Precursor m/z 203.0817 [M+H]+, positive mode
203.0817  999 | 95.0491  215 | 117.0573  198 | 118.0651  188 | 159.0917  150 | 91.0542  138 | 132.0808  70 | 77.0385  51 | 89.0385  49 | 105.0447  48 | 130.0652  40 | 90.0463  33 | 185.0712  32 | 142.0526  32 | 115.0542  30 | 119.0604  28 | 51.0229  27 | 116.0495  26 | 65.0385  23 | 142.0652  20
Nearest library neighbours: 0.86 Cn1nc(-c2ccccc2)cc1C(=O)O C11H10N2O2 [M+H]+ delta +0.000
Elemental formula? C11H10N2O2
Which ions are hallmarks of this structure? 77.0385 = phenyl
SMILES: Cc1c(C(=O)O)cnn1-c1ccccc1
Which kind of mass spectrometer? Orbitrap ID-X, MSn scans merged into one pseudo-MS2
Which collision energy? stepped or merged NCE 20/40/45/60
